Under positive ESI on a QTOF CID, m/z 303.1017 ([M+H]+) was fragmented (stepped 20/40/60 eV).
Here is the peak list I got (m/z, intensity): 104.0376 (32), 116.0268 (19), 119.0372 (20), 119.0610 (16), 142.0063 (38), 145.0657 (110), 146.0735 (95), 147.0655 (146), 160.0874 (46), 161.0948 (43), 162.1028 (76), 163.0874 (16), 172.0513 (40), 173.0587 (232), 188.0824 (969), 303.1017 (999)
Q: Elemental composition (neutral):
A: C15H15ClN4O
Q: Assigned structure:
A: c1(C)nc2cc(NC(=O)c3cc(Cl)cn3C)ccc2n1C
